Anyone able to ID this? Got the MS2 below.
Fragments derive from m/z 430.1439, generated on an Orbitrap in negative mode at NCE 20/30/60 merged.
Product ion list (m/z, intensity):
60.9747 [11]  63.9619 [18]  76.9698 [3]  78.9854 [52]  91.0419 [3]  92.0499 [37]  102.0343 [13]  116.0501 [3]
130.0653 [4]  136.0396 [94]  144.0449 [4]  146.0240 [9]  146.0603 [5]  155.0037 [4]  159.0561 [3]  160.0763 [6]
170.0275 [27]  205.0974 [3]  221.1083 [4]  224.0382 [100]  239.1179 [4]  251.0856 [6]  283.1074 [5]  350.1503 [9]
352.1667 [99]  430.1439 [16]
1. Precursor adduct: [M-H]-
2. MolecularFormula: C21H25N3O5S
3. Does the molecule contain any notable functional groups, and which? amide, aniline nitrogen, sulfonamide, benzene ring, morpholine
4. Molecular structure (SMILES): CC(C(=O)Nc1ccccc1C(=O)N1CCOCC1)N(c1ccccc1)S(C)(=O)=O
5. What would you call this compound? 2-[(methylsulfonyl)anilino]-N-[2-(4-morpholinylcarbonyl)phenyl]propanamide
